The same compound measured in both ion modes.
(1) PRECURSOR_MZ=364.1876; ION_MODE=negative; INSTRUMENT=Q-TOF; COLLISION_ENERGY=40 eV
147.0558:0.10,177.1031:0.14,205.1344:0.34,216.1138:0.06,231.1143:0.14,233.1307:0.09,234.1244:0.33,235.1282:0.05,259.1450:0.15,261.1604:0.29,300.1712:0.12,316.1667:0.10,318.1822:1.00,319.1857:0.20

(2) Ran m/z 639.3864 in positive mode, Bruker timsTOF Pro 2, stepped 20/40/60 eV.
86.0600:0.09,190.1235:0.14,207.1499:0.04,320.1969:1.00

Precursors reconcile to 319.1894 from 364.1876 as [M+HCOO]-, 319.1896 from 639.3864 as [2M+H]+.
MolecularFormula:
C17H25N3O3
Which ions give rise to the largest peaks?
from the [2M+H]+ precursor, 320.1969 C17H26N3O3+; 207.1499 C12H19N2O+; 190.1235 C12H16NO+; 86.0600 C4H8NO+
Candidate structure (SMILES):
CCC(C)C(=O)Nc1cccc(CNC(=O)C2CC(O)CN2)c1
